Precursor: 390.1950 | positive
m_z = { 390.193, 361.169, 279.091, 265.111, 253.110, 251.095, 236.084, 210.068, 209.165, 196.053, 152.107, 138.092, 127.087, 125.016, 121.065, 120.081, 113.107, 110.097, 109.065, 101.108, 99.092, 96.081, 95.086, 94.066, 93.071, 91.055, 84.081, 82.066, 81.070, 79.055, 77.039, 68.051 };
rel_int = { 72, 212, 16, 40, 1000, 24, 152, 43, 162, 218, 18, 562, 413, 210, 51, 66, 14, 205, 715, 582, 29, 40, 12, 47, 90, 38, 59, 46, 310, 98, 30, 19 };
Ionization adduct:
[M+H]+
Candidate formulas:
C13H30Cl2FN7O (+1.1 ppm), C21H28ClN3O2 (+1.8 ppm), C16H34ClFNO4P (-5.3 ppm); 79 CHNOPSFCl formulas within 10 ppm
Determine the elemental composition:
C21H28ClN3O2
PRECURSOR_FORMULA:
C21H29ClN3O2+
Label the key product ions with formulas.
361.169 C20H26ClN2O2+, 253.110 C13H18ClN2O+, 196.053 C10H11ClNO+, 138.092 C8H12NO+, 127.087 C6H11N2O+, 109.065 C7H9O+, 101.108 C5H13N2+, 81.070 C6H9+
Q: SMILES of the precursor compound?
CC1CN(C(=O)C2CC23CCNCC3)CCN1C(=O)Cc1cccc(Cl)c1
What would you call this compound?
1-(4-{6-azaspiro[2.5]octane-1-carbonyl}-2-methylpiperazin-1-yl)-2-(3-chlorophenyl)ethan-1-one
Instrument:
Bruker timsTOF Pro 2
CE:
40 eV
Collision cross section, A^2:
185.6
